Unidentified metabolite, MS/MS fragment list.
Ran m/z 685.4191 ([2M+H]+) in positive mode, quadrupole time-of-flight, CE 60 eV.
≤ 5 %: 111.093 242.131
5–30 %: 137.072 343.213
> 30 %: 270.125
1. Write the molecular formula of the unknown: C19H26N4O2
2. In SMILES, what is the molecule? Cc1ccc(NC(=O)c2c(C)nn(C)c2C)cc1C(=O)N(C)C(C)C
